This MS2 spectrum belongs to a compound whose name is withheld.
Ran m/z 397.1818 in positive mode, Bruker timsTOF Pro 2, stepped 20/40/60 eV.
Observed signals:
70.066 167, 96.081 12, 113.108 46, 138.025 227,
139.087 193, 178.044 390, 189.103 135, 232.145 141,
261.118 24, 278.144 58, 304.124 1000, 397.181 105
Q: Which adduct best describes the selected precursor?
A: [M+H]+
Q: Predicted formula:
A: C20H24N6OS
Q: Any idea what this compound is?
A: 3-(1-{[4-(1-methyl-1H-pyrazol-4-yl)-1,3-thiazol-2-yl]methyl}piperidin-4-yl)-1-phenylurea
Q: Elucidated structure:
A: c1(NC(=O)NC2CCN(Cc3nc(-c4cnn(C)c4)cs3)CC2)ccccc1
